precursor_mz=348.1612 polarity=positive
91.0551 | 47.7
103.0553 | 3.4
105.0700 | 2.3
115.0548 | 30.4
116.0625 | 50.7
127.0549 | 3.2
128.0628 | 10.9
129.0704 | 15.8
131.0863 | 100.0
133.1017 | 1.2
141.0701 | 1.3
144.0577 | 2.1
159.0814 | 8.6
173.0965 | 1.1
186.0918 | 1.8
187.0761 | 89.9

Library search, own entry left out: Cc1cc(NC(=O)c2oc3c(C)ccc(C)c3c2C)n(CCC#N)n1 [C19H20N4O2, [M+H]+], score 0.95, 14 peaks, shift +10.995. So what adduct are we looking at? [M+H]+. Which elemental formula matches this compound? C19H22FNO4. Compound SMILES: CCOC(=O)C(F)C1CN(C(=O)c2oc3c(C)ccc(C)c3c2C)C1. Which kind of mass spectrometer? Bruker timsTOF Pro 2. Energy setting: 60 eV. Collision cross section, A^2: 185.1.
